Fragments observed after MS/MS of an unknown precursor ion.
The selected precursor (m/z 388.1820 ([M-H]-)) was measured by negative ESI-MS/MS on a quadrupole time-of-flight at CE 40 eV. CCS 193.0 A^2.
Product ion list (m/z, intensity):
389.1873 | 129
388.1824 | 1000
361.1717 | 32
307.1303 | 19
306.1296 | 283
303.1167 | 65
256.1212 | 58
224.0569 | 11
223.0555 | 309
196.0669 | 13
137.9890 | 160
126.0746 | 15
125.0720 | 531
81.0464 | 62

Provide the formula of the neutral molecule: C19H27N5O2S
Structure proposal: Cc1cnn(C2CCCN(C(=O)Cc3csc(NC(=O)C(C)(C)C)n3)C2)c1
Library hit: 2,2-dimethyl-N-(4-{2-[3-(4-methyl-1H-pyrazol-1-yl)piperidin-1-yl]-2-oxoethyl}-1,3-thiazol-2-yl)propanamide
